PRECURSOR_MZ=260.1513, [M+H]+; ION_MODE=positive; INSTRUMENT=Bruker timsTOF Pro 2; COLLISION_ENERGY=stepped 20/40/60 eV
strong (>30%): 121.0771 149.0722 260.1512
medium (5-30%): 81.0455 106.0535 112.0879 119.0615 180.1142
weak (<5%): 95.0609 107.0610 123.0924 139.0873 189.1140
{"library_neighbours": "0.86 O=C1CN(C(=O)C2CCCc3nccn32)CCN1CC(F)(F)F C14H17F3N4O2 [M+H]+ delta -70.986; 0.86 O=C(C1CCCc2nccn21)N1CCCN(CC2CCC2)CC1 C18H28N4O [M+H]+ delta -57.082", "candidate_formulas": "C13H17N5O (+2.8 ppm), C11H22N3O2P (-3.6 ppm), C13H25NS2 (+4.6 ppm); 8 CHNOPSFCl formulas within 10 ppm", "formula": "C13H17N5O", "precursor_ion": "C13H18N5O+", "smiles": "CN(Cc1ncc[nH]1)C(=O)C1CCCc2nccn21"}
